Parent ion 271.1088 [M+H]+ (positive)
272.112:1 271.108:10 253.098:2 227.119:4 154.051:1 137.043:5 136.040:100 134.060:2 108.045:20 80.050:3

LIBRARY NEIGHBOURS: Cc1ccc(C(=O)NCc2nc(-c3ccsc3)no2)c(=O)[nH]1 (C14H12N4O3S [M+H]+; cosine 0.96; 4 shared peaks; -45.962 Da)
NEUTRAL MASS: 270.1004
FORMULA: C15H14N2O3
SMILES: O=C(Nc1ccc2c(c1)COC2)c1ncoc1C1CC1
INSTRUMENT: Bruker timsTOF Pro 2
COLLISION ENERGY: 20 eV
CCS: 164.8
